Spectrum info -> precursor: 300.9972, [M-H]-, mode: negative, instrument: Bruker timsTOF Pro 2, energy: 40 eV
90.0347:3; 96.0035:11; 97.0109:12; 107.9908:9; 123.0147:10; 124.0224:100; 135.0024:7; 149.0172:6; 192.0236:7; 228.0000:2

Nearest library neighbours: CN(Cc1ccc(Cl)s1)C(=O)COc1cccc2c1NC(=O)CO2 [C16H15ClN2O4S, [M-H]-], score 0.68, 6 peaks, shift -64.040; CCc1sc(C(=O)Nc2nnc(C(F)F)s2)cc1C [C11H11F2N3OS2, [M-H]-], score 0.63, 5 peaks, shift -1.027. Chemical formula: C10H11ClN4OS2. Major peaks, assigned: 124.0224 C6H6NS-; 97.0109 C5H5S-; 96.0035 C5H4S-. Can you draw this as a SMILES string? Cc1nnc(NC(=O)N(C)Cc2ccc(Cl)s2)s1.
